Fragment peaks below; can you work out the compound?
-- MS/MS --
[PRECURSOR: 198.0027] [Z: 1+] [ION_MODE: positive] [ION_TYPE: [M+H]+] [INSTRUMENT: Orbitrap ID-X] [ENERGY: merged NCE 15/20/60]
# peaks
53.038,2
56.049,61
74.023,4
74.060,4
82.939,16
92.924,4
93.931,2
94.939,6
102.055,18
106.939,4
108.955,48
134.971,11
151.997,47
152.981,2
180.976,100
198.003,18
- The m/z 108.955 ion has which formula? C2H5Se+
- Parent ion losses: H3N (ammonia) to 180.976
- Composition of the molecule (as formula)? C5H11NO2Se
- Any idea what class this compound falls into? Amino acids, peptides, and analogues
- Best-matching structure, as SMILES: C(C[Se]C)C(N)C(=O)O
- Can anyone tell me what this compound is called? L-selenomethionine
